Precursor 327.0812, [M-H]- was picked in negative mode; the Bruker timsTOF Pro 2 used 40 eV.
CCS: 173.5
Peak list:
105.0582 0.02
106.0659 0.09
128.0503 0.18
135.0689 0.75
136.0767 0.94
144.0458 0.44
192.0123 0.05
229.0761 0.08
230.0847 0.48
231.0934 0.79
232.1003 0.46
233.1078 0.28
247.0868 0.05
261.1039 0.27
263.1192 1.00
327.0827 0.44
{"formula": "C17H16N2O3S", "fragments": "136.0767 C8H10NO-; 135.0689 C8H9NO-; 128.0503 C9H6N-", "smiles": "COCc1cccc(NS(=O)(=O)c2cccc3ncccc23)c1", "name": "N-[3-(methoxymethyl)phenyl]quinoline-5-sulfonamide"}
